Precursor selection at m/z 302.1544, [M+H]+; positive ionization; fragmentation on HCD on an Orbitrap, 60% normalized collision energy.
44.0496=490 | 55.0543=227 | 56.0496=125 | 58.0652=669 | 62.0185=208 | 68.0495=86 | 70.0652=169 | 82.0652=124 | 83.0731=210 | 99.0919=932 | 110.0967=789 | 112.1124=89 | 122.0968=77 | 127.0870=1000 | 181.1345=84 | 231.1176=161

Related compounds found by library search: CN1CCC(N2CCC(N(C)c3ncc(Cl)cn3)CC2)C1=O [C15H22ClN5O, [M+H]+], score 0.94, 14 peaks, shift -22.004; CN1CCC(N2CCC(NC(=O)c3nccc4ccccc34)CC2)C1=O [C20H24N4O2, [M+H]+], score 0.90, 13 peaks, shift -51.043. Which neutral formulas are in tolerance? C21H19NO (+1.5 ppm), C18H20FNO2 (-2.3 ppm), C11H17F2N7O (+2.9 ppm), C10H22ClF2N5O (-3.2 ppm), C13H23N3O3S (+3.7 ppm); 13 CHNOPSFCl formulas within 5 ppm. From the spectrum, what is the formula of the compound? C13H23N3O3S. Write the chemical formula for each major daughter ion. 127.0870 C6H11N2O+, 110.0967 C7H12N+, 99.0919 C5H11N2+. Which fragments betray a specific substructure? 70.0652 = pyrrolinium (proline/pyrrolidine immonium). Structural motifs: lactam; tertiary amine; sulfonamide; piperidine. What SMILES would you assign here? CN1CCC(N2CCC(NS(=O)(=O)C3CC3)CC2)C1=O.
